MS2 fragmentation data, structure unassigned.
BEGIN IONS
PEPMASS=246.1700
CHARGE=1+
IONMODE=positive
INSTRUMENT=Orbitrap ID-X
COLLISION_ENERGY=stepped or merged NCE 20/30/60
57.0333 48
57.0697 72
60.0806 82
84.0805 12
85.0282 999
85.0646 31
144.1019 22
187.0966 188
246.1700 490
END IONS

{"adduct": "[M]+", "neutral_losses": "C3H9N (trimethylamine) to 187.0966", "formula": "C12H24NO4+", "class": "Organonitrogen compounds / Quaternary ammonium salts", "np_class": "Fatty acids / Fatty esters / Fatty acyl carnitines", "groups": "carboxylic acid; ester; quaternary ammonium", "smiles": "C(C(=O)O)C(C[N+](C)(C)C)OC(=O)CC(C)C", "name": "isovaleryl-l-carnitine"}
